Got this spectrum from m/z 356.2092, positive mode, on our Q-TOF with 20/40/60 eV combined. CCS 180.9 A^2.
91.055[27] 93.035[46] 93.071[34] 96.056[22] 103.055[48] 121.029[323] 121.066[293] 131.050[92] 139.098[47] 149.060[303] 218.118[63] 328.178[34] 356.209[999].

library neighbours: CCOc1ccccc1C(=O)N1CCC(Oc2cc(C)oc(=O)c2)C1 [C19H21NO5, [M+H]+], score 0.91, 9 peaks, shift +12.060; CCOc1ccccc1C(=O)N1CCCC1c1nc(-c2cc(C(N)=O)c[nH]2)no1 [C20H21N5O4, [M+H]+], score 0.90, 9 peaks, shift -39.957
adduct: [M+H]+
candidate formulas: C13H31Cl2N7 (+0.3 ppm), C16H34FNO2S2 (+1.2 ppm), C19H25N5O2 (+3.1 ppm), C14H26ClN9 (+5.5 ppm), C14H25F4N5O (+6.8 ppm); 33 CHNOPSFCl formulas within 10 ppm
formula: C19H25N5O2
groups: amide; tertiary amine; benzene ring; pyrrolidine; pyrimidine
smiles: C(C)Oc1ccccc1C(=O)N1CCC(N(C)Cc2nccc(N)n2)C1
name: 2-({[1-(2-ethoxybenzoyl)pyrrolidin-3-yl](methyl)amino}methyl)pyrimidin-4-amine
